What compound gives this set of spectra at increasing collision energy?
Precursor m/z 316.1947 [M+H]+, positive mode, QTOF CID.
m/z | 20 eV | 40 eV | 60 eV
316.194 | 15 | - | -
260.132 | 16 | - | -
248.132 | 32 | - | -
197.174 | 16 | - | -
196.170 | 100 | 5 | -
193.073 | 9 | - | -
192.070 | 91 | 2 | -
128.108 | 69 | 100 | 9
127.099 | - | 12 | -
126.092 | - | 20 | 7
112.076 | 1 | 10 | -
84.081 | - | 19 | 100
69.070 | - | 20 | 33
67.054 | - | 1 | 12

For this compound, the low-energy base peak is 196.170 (C12H22NO+) and the high-energy base peak is 84.081 (C5H10N+).
1. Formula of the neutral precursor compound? C16H29NO3S
2. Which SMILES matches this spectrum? CC(C)(C)S(=O)(=O)CC(=O)N(C1CCCC1)C1CCCC1
